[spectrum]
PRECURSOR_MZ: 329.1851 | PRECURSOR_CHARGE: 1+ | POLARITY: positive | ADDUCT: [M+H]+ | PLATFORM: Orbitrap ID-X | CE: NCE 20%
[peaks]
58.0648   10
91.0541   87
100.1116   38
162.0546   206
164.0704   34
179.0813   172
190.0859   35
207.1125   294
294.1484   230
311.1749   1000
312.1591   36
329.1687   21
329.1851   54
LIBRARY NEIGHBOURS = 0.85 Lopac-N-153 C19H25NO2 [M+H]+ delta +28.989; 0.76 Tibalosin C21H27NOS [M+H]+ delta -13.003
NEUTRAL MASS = 328.1787
FORMULA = C19H24N2O3
PRECURSOR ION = C19H25N2O3+
CLASS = Benzoic acids and derivatives
GROUPS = amide; phenol; alcohol; secondary amine; benzene ring
NAME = labetalol
SMILES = C(CC(C)NCC(O)c1ccc(O)c(C(N)=O)c1)c1ccccc1
